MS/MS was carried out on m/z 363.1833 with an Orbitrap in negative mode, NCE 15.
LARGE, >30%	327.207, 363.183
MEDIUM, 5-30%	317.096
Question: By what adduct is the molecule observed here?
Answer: [M+Cl]-
Question: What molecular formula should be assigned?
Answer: C20H28N2O2
Question: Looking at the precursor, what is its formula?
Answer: C20H28ClN2O2-
Question: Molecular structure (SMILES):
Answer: O=C(Nc1ccccc1NC(=O)C1CCCCC1)C1CCCCC1
